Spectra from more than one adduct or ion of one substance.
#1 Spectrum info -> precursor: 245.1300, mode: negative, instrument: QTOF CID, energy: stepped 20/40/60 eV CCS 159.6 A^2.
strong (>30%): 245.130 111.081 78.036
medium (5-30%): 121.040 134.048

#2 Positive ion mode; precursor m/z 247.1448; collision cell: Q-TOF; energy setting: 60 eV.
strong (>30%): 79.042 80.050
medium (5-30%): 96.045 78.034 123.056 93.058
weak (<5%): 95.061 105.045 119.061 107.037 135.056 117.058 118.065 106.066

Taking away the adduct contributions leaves 246.1373 from 245.1300 as [M-H]-; 246.1375 from 247.1448 as [M+H]+.
State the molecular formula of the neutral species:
C14H18N2O2
Label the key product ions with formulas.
from the [M-H]- precursor, 134.048 C7H6N2O-; 121.040 C6H5N2O-; 111.081 C7H11O-; 78.036 C5H4N-
Give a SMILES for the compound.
C=C(C)C1OCCC1CNC(=O)c1ccncc1
